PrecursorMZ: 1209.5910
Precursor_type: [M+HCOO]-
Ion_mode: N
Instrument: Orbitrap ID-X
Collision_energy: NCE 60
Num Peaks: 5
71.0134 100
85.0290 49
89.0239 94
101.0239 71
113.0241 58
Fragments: 101.0239 C4H5O3-; 89.0239 C3H5O3-; 71.0134 C3H3O2-
Formula: C56H92O25
Groups: alcohol, glycoside, steroid-type tetracycle
Smiles: CC1CCC2(OC1)OC1CC3C4CC=C5CC(OCCC(COC6OC(CO)C(OC7OC(CO)C(O)C(O)C7O)C(O)C6O)COC6OC(CO)C(OC7OC(CO)C(O)C(O)C7O)C(O)C6O)CCC5(C)C4CCC3(C)C1C2C
Name: Glyco-diosgenin
